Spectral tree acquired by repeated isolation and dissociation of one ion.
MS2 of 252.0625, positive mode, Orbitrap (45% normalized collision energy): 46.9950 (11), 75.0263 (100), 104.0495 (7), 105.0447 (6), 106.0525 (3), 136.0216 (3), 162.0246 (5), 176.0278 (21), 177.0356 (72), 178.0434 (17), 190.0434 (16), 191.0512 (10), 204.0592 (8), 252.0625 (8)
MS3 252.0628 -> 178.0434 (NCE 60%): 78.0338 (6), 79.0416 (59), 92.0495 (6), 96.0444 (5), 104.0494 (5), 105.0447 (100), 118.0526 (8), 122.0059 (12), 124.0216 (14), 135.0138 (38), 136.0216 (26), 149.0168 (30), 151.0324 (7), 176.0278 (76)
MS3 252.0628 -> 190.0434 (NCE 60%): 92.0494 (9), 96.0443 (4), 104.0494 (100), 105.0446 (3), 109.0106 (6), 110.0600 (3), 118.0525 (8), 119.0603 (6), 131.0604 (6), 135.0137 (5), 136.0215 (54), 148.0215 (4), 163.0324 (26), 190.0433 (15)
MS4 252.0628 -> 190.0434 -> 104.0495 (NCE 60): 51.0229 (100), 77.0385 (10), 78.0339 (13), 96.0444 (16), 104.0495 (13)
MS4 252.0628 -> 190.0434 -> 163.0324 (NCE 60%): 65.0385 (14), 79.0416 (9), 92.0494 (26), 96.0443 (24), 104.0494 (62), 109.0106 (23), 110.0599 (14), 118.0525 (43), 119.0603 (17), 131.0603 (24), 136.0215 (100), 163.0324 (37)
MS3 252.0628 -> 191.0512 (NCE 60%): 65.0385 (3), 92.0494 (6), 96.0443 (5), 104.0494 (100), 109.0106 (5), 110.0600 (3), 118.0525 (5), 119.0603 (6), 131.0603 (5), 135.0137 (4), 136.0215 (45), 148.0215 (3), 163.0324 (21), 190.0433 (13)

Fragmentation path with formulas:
C11H14N3S2+ -(C3H6S)-> C8H8N3S+
C11H14N3S2+ -(C2H6S)-> C9H8N3S+ -(CHN)-> C8H7N2S+
C11H14N3S2+ -(C2H5S)-> C9H9N3S+
adduct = [M+H]+
formula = C11H13N3S2
smiles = CSCCNc1nc(-c2cccnc2)cs1
